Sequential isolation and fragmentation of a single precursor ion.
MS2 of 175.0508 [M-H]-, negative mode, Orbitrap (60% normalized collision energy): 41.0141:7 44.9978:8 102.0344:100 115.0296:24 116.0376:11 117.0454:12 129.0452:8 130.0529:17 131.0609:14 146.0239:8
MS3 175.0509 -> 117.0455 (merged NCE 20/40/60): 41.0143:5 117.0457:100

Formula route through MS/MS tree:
C9H7N2O2- -(C2H2O2)-> C7H5N2-
- Molecular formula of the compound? C9H8N2O2
- Annotated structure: c1ccc2cnn(CC(=O)O)c2c1
